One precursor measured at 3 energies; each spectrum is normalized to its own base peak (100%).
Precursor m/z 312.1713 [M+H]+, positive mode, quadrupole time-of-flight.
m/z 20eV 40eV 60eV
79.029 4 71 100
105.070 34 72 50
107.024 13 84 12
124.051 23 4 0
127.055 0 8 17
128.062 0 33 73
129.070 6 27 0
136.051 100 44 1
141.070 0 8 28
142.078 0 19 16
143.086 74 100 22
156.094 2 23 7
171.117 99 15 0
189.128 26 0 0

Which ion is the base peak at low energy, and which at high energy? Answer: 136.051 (C6H6N3O+) and 79.029 (C4H3N2+), respectively.
- Assign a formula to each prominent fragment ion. 189.128 C13H17O+, 171.117 C13H15+, 156.094 C12H12+, 143.086 C11H11+, 142.078 C11H10+, 141.070 C11H9+, 136.051 C6H6N3O+, 129.070 C10H9+
- Determine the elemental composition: C18H21N3O2
- SMILES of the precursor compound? C1(CNC(=O)c2cnccn2)CCCOC1c1ccc(C)cc1
